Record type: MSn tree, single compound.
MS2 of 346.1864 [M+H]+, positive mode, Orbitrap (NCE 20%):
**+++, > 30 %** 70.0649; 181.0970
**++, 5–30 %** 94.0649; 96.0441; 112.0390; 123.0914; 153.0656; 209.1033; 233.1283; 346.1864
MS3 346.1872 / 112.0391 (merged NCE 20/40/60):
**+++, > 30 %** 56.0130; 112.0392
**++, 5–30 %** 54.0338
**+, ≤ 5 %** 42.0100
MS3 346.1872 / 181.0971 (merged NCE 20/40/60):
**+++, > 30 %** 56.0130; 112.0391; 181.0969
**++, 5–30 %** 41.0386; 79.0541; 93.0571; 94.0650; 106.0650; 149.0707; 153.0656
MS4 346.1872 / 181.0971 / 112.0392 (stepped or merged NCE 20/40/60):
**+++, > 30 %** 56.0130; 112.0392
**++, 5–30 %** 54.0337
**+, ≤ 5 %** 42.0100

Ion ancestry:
C17H24N5O3+, minus C8H11N3O gives C9H13N2O2+
Q: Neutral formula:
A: C17H23N5O3
Q: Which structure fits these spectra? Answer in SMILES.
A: CCOc1ccccc1NC(=O)N1CCC(n2cc(COC)nn2)C1
